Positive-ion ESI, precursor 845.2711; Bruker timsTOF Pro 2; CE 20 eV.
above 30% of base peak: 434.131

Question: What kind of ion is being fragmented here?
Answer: [2M+Na]+
Question: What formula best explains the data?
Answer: C19H20F3N3O4
Question: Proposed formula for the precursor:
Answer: C38H40F6N6NaO8+
